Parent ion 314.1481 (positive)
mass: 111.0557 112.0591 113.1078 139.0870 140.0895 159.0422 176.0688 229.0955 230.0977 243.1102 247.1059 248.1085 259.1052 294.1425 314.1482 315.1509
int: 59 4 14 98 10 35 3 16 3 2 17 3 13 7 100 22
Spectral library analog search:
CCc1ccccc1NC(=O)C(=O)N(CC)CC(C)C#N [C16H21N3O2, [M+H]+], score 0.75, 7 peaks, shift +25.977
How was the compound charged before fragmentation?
[M+H]+
Neutral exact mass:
313.1402
Candidate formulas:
C15H18F3N3O (+2.0 ppm), C12H25ClFN3OS (+5.5 ppm), C12H27NO4S2 (+8.5 ppm); 34 CHNOPSFCl formulas within 10 ppm
Which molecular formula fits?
C15H18F3N3O
Which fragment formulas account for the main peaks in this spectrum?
159.0422 C8H6F3+; 139.0870 C7H11N2O+; 111.0557 C5H7N2O+
Structure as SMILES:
CCN(CC(C)C#N)C(=O)NC(c1ccccc1)C(F)(F)F
Which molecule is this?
3-(2-cyano-2-methylethyl)-3-ethyl-1-(2,2,2-trifluoro-1-phenylethyl)urea
Instrument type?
Bruker timsTOF Pro 2
Collision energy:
20 eV
Collision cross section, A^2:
164.3
